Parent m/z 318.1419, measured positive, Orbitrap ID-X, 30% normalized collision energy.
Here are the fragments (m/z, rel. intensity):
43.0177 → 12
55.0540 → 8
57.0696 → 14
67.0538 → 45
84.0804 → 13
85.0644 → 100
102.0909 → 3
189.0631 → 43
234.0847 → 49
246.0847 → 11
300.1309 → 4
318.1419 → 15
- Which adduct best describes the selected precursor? [M+H]+
- Monoisotopic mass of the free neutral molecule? 317.1351
- Formula, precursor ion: C14H19F3N3O2+
- Label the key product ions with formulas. 234.0847 C9H11F3N3O+; 85.0644 C5H9O+; 67.0538 C5H7+
- Label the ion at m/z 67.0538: C5H7+
- Loss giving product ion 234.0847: C5H8O
- Diagnostic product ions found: 57.0696 = butyl cation
- Neutral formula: C14H18F3N3O2
- What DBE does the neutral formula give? 6
- What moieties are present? amide, pyrazole, trifluoromethyl
- Candidate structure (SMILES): O=C(Cn1nc(C(F)(F)F)cc1C1CC1)NCC1CCCO1
